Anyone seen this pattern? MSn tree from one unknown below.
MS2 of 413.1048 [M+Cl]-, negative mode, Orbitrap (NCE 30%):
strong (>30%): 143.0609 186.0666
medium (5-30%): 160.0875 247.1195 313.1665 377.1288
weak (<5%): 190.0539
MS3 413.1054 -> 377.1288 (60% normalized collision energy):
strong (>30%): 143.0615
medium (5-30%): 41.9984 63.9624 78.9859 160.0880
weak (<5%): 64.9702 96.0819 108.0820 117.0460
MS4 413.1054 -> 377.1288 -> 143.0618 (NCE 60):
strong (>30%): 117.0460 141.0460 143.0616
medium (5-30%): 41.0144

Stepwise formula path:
C17H22ClN4O4S- -(ClH)-> C17H21N4O4S- -(C8H14N2O4S)-> C9H7N2-
formula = C17H22N4O4S
smiles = CC(NC(=O)N1CCOC2(CCS(=O)(=O)C2)C1)c1nc2ccccc2[nH]1
